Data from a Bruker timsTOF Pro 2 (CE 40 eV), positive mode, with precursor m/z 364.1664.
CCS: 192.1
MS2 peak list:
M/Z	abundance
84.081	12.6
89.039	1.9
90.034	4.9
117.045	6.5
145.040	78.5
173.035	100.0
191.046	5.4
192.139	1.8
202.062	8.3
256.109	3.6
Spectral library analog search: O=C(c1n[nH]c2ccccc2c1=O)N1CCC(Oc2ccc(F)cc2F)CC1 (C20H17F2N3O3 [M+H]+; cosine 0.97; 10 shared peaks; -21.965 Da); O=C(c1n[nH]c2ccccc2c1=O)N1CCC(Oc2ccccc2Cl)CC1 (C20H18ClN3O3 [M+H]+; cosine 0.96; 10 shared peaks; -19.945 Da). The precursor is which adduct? [M+H]+. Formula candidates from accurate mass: C21H21N3O3 (+2.3 ppm), C16H22ClN7O (+4.6 ppm), C14H29F3NO2PS (-4.8 ppm), C16H30ClN3S2 (+5.9 ppm); 68 CHNOPSFCl formulas within 10 ppm. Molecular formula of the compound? C21H21N3O3. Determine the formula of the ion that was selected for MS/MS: C21H22N3O3+. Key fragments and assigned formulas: 202.062 C10H8N3O2+, 173.035 C9H5N2O2+, 145.040 C8H5N2O+, 117.045 C7H5N2+, 84.081 C5H10N+. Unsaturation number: 13. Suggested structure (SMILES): Cc1ccc(OC2CCN(C(=O)c3n[nH]c4ccccc4c3=O)CC2)cc1. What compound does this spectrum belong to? 3-[4-(4-methylphenoxy)piperidine-1-carbonyl]-1,4-dihydrocinnolin-4-one.
